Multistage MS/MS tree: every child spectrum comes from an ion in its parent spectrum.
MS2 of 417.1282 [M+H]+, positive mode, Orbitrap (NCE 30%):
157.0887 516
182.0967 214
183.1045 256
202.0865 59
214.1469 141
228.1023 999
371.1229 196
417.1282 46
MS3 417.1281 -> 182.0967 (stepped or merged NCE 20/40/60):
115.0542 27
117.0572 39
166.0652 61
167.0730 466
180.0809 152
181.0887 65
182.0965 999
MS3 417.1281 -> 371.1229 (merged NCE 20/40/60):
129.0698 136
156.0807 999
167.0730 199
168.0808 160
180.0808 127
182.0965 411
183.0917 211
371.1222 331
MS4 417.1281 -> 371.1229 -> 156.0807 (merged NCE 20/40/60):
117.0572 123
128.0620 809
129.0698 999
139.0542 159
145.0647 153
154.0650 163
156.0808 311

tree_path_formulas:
C21H22FN2O4S+ -(C8H10FNO4S)-> C13H12N+
C21H22FN2O4S+ -(CH2O2)-> C20H20FN2O2S+ -(C9H10FNO2S)-> C11H10N+
Q: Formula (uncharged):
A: C21H21FN2O4S
Q: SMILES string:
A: CN(C1CCc2c(CC(=O)O)c3ccccc3n2C1)S(=O)(=O)c1ccc(F)cc1
